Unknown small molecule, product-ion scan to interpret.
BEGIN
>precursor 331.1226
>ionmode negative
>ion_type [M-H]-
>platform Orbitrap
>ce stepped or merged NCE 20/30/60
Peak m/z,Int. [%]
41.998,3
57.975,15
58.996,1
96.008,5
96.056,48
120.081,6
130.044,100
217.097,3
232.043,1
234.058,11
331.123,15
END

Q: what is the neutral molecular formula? C16H20N4O2S
What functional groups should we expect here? amide; thioether; benzene ring
Molecular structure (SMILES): CC(C)=NNC1=NC(=O)C(CC(=O)Nc2cc(C)cc(C)c2)S1
